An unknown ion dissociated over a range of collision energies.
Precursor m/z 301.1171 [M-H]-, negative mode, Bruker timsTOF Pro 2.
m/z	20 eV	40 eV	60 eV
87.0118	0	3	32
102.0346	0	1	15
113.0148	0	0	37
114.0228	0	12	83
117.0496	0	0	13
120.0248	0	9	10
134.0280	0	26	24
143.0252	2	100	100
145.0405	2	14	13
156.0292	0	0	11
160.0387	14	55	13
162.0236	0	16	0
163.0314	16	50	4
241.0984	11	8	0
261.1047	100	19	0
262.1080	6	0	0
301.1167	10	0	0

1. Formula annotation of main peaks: 261.1047 C14H14FN2O2-, 241.0984 C14H13N2O2-, 163.0314 C8H4FN2O-, 162.0236 C8H3FN2O-, 160.0387 C7H5F3N-, 145.0405 C8H5N2O-, 120.0248 C7H3FN-, 114.0228 C7H2N2-
2. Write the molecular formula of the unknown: C14H17F3N2O2
3. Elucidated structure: CC1(C)OCCC1NC(=O)Cc1cnccc1C(F)(F)F
4. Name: N-(2,2-dimethyloxolan-3-yl)-2-[4-(trifluoromethyl)pyridin-3-yl]acetamide
